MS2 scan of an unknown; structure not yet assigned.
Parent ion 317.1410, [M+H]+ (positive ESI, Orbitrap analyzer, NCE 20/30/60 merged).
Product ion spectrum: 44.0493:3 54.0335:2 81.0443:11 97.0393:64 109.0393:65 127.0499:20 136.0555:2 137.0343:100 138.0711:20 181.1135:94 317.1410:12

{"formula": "C16H17FN4O2", "smiles": "Fc1ccc(N2CCN(C(=O)Cn3ncccc3=O)CC2)cc1"}
